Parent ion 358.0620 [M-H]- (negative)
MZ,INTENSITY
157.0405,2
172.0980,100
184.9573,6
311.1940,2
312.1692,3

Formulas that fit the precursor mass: C16H19Cl2NO4 (+0.5 ppm), C15H13N5O4S (+1.3 ppm), C7H17F4N5O3S2 (-4.5 ppm), C14H15ClF5NO2 (-5.2 ppm), C12H14ClF4N3O3 (+9.2 ppm); 119 CHNOPSFCl formulas within 10 ppm. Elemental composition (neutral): C16H19Cl2NO4. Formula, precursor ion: C16H18Cl2NO4-. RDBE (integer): 7. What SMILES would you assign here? O=C(O)CCN(C(=O)Cc1ccc(Cl)cc1Cl)C1CCOCC1. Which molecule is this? 3-[2-(2,4-dichlorophenyl)-N-(oxan-4-yl)acetamido]propanoic acid. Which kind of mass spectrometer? Bruker timsTOF Pro 2. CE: stepped 20/40/60 eV. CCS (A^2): 194.2.
